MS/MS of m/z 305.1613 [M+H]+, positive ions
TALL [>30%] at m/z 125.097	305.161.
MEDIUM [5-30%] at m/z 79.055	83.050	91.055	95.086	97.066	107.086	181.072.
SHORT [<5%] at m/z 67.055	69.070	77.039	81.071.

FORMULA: C15H20N4O3
SMILES: Cn1c(NC2C3CCOC3C2(C)C)c(C#N)c(=O)n(C)c1=O
INSTRUMENT: Bruker timsTOF Pro 2
COLLISION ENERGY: 20/40/60 eV combined
CCS: 168.1
